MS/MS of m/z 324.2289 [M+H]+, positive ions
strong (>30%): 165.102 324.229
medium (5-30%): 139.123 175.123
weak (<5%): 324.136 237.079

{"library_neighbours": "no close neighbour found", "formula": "C17H29N3O3", "fragments": "165.102 C9H13N2O+; 139.123 C8H15N2+", "smiles": "CCCn1nc(C)c(C(=O)NCC(CC)(CC)C(=O)OC)c1C", "instrument": "Orbitrap ID-X", "collision_energy": "NCE 20"}
